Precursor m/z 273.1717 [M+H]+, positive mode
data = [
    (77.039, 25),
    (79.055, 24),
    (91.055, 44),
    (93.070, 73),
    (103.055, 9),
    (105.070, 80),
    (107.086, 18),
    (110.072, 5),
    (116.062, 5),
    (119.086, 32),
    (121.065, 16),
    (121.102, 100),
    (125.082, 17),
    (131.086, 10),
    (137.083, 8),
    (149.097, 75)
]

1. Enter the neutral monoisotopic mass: 272.1637
2. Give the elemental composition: C15H20N4O
3. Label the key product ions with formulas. 149.097 C10H13O+; 121.102 C9H13+; 105.070 C8H9+; 93.070 C7H9+; 91.055 C7H7+
4. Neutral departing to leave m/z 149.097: C5H8N4
5. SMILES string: n1nc(C)c(C)nc1NCc1c(C)cc(CO)cc1C
6. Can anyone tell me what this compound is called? (4-{[(5,6-dimethyl-1,2,4-triazin-3-yl)amino]methyl}-3,5-dimethylphenyl)methanol
7. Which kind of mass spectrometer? Bruker timsTOF Pro 2
8. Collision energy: 40 eV
9. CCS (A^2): 166.6
